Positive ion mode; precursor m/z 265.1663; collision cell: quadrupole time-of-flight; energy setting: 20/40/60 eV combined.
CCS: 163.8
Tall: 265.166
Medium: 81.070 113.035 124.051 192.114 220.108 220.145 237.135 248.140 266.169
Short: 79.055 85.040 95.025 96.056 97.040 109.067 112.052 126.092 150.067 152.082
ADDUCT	[M+H]+
FORMULA	C13H20N4O2
SMILES	CCOc1cncc(N2CC(C(N)=O)CCC2C)n1
